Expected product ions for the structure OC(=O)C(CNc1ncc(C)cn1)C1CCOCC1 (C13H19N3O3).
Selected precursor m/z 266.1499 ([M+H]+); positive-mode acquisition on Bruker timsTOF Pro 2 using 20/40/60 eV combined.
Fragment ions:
| m/z | rel. int. | ion |
|---|---|---|
| 266.150 | 10 | C13H20N3O3+ |
| 248.139 | 16 | C13H18N3O2+ |
| 122.072 | 100 | C6H8N3+ |
| 93.045 | 12 | C5H5N2+ |
